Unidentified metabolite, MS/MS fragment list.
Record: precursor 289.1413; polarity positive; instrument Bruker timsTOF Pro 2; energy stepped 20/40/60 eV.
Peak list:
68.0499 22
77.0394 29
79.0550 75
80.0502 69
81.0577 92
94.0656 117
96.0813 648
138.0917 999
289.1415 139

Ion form [M+H]+; neutral M computed as 289.1413 - 1.0073 = 288.1340.
Searched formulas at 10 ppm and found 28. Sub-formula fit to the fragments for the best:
C13H16N6O2 +1.9 ppm, 100%
C10H17FN6O3 -2.1 ppm, 100%
C8H17ClN10 +4.9 ppm, 100%
C12H20N2O6 +6.5 ppm, 100%
C13H16N6O2 or C8H17ClN10? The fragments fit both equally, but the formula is C13H16N6O2 (+1.9 ppm, RDBE 9).
Annotated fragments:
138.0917 C8H12NO+, loss of C5H5N5O
96.0813 C6H10N+, loss of C7H7N5O2
94.0656 C6H8N+, loss of C7H9N5O2
81.0577 C5H7N+, loss of C8H10N5O2
80.0502 C5H6N+, loss of C8H11N5O2
Interpreted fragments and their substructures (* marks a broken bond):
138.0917 *Cc1ncc(C(C)(C)C)o1
Hence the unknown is Cn1nnc2c(=O)n(Cc3ncc(C(C)(C)C)o3)cnc21, corresponding to C13H16N6O2.
